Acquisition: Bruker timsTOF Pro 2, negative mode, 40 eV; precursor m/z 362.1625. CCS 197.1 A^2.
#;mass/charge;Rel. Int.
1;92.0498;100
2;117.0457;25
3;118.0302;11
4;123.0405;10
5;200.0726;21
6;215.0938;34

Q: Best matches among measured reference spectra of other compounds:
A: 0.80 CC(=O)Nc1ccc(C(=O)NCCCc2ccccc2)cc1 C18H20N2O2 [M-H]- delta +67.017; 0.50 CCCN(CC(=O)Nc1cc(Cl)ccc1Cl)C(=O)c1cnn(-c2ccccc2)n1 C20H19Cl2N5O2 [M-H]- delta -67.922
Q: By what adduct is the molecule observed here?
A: [M-H]-
Q: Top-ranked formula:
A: C20H21N5O2
Q: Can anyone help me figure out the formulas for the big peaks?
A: 215.0938 C11H11N4O-; 200.0726 C12H10NO2-; 118.0302 C7H4NO-; 92.0498 C6H6N-
Q: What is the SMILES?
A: CCc1ccccc1NC(=O)CN(C)C(=O)c1cnn(-c2ccccc2)n1
